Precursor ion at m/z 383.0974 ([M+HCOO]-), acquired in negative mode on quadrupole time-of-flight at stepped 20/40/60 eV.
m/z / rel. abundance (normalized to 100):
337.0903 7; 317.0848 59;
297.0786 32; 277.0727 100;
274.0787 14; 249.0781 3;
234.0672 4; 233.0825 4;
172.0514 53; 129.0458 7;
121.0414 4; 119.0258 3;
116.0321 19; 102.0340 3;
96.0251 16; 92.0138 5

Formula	C15H13F3N4O2
Precursor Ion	C16H14F3N4O4-
Smiles	NC(=O)C1CN(C(=O)c2cnc3ccccc3n2)CC1C(F)(F)F
